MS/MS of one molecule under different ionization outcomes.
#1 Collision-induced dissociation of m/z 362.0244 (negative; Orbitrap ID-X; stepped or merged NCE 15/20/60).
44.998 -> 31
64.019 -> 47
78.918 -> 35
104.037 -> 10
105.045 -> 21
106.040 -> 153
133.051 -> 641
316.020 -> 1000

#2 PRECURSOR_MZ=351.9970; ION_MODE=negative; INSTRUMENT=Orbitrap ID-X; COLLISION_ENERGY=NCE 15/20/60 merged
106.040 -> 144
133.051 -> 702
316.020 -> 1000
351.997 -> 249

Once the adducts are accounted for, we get 317.0262 from 362.0244 as [M+HCOO]-; 317.0276 from 351.9970 as [M+Cl]-.
formula	C13H12BrN5
fragments	from the [M+Cl]- precursor, 316.020 C13H11BrN5-
name	N-[(4-bromophenyl)methyl]-3-methyl-[1,2,4]triazolo[4,3-b]pyridazin-6-amine
smiles	Cc1nnc2ccc(NCc3ccc(Br)cc3)nn12
